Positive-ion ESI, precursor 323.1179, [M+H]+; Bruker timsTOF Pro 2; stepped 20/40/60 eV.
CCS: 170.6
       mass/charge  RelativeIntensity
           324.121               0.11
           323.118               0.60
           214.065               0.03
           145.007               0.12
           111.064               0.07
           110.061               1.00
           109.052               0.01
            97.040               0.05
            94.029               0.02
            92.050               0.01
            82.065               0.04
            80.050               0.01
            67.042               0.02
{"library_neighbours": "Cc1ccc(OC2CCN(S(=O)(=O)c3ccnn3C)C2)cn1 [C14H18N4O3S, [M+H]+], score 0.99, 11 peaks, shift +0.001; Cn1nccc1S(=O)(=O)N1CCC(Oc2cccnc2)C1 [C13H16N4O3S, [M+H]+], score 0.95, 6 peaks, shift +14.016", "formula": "C14H18N4O3S", "fragments": "145.007 C4H5N2O2S+; 110.061 C6H8NO+; 82.065 C5H8N+", "name": "2-methyl-3-({1-[(1-methyl-1H-pyrazol-5-yl)sulfonyl]pyrrolidin-3-yl}oxy)pyridine", "smiles": "O(c1cccnc1C)C1CCN(S(=O)(=O)c2ccnn2C)C1"}
